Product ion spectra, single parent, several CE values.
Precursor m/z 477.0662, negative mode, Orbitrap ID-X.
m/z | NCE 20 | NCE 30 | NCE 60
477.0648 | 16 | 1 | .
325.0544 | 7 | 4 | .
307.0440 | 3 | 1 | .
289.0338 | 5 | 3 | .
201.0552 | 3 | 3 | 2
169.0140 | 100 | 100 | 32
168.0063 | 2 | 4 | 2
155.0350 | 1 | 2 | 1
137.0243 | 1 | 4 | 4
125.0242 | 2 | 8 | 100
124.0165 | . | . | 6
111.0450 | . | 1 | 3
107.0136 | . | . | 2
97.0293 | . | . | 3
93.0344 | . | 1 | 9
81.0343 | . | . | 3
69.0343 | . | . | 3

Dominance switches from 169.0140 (C7H5O5-) to 125.0242 (C6H5O3-) across the collision energy range.
Question: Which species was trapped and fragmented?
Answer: [M-H]-
Question: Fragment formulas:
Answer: 169.0140 C7H5O5-, 125.0242 C6H5O3-
Question: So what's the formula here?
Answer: C21H18O13
Question: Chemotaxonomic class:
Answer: Benzene and substituted derivatives / Benzoic acids and derivatives
Question: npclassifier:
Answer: Shikimates and Phenylpropanoids; Phenolic acids (C6-C1); Gallotannins
Question: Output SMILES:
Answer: O=C(O)C1=CC(O)C(OC(=O)c2cc(O)c(O)c(O)c2)C(OC(=O)c2cc(O)c(O)c(O)c2)C1
Question: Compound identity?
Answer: 3,4-Di-o-galloylshikimicacid
Question: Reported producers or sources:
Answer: Castanopsis sieboldii, Castanopsis cuspidata
